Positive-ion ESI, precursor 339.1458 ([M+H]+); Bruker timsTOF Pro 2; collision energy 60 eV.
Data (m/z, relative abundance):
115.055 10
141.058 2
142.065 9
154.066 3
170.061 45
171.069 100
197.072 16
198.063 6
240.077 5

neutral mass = 338.1379
precursor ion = C18H19N4O3+
fragments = 240.077 C13H10N3O2+; 170.061 C11H8NO+; 142.065 C10H8N+
formula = C18H18N4O3
groups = amide, benzene ring, pyridine
smiles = CC(=O)NC(C)(C)c1noc(-c2cccc(Oc3ccncc3)c2)n1
